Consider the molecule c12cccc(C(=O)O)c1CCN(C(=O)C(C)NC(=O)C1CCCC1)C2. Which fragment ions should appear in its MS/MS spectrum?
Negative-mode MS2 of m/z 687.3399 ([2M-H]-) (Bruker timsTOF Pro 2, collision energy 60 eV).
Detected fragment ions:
(112.0764 0.26) = C6H10NO-, (130.0661 0.03) = C9H8N-, (132.0816 0.09) = C9H10N-, (138.0922 0.03) = C8H12NO-, (160.0762 0.07) = C10H10NO-, (166.0872 0.26) = C9H12NO2-, (176.0730 0.03) = C10H10NO2-, (186.0924 0.35) = C12H12NO-, (203.1188 0.43) = C12H15N2O-, (281.1673 0.02) = C18H21N2O-, (299.1759 1.00) = C18H23N2O2-, (343.1662 0.58) = C19H23N2O4-
